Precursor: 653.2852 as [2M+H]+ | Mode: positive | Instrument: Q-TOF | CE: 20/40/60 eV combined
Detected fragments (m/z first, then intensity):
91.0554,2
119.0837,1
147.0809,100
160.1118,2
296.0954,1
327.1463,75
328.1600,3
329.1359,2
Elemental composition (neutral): C17H18N4O3. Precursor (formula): C34H37N8O6+. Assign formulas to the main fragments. 327.1463 C17H19N4O3+; 147.0809 C10H11O+. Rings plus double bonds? 11. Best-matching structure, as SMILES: CC(C)c1ccc(C(=O)NCCn2cc(C#N)c(=O)[nH]c2=O)cc1.
